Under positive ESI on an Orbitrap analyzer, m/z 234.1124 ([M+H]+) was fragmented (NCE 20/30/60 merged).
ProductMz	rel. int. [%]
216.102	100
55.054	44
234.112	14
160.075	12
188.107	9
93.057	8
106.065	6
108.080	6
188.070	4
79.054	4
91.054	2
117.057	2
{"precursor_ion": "C13H16NO3+", "formula": "C13H15NO3", "rdbe": "7", "groups": "carboxylic acid; amide; benzene ring", "smiles": "Cc1ccc(NC(=O)C2CCC2)cc1C(=O)O", "name": "5-(Cyclobutanecarboxamido)-2-methylbenzoic acid"}
